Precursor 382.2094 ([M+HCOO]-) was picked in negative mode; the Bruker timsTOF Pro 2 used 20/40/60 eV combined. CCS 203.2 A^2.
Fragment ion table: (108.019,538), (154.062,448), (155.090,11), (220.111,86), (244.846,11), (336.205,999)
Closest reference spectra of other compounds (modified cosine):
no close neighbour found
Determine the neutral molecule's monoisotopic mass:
337.2114
Formulas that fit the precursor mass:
C16H27N5O3 (-0.6 ppm), C16H35NO2S2 (+0.8 ppm), C11H28ClN9O (+2.0 ppm), C14H32N3O4P (-5.5 ppm); 15 CHNOPSFCl formulas within 10 ppm
Give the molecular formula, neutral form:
C16H27N5O3
Structure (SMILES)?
CCOC(=O)c1ncn(C2CCN(C(=O)N(C)C(C)C)CC2)c1N
